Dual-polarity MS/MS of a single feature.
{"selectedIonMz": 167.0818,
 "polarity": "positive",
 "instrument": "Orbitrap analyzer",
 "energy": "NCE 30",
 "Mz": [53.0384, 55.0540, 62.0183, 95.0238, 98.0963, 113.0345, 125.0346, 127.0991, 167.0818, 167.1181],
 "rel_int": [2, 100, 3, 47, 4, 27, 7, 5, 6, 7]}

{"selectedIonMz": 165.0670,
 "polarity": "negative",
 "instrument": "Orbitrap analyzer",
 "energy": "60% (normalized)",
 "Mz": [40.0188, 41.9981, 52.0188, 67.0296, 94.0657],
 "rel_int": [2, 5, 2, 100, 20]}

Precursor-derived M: 166.0745 from 167.0818 as [M+H]+, 166.0743 from 165.0670 as [M-H]-.
Question: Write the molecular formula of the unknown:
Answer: C8H10N2O2
Question: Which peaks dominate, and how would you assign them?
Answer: from the [M+H]+ precursor, 125.0346 C5H5N2O2+; 113.0345 C4H5N2O2+; 95.0238 C4H3N2O+; 55.0540 C4H7+
Question: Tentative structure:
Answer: O=C(O)c1ccnn1CC1CC1
